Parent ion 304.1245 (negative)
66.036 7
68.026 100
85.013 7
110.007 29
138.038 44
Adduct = [M-H]-
Formula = C14H19N5OS
Rdbe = 8
Groups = amide, thiazole
Smiles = CC(NC(=O)CCn1cncn1)c1nc2c(s1)CCCC2
Instrument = Bruker timsTOF Pro 2
Collision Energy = 60 eV
Ccs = 178.6
